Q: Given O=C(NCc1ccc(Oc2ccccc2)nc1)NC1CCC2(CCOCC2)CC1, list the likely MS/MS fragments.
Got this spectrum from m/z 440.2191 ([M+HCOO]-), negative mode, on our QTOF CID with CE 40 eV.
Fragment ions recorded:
**>30%** 170.0608 [C11H8NO-]
**5-30%** 199.0903; 394.2144 [C23H28N3O3-]; 93.0375; 394.2062
